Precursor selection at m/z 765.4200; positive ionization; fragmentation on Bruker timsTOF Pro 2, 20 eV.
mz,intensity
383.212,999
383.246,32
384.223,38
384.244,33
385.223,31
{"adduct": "[2M+H]+", "formula": "C23H27FN2O2", "fragments": "383.212 C23H28FN2O2+"}
